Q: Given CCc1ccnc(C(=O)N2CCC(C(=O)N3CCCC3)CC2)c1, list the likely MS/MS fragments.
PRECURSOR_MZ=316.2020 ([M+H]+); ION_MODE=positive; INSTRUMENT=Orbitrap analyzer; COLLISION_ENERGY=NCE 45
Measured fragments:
72.081 (302) (C4H10N+)
98.096 (46) (C6H12N+)
124.076 (1000) (C7H10NO+)
152.071 (516) (C8H10NO2+)
163.087 (263) (C9H11N2O+)
166.123 (66) (C10H16NO+)
217.134 (689) (C13H17N2O+)
245.129 (157) (C14H17N2O2+)
